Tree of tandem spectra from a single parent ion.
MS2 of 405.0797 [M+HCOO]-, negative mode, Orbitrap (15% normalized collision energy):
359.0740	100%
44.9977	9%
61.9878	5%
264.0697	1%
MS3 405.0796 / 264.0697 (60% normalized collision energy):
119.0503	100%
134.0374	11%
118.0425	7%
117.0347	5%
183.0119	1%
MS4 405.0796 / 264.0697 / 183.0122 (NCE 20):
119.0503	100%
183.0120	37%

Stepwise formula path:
C15H21N2O7S2-, minus C2H7NO4S gives C13H14NO3S-, minus C5H7N gives C8H7O3S-
1. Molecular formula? C14H20N2O5S2
2. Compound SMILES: CNS(=O)(=O)C1CCN(S(=O)(=O)c2cccc3c2OCC3)CC1
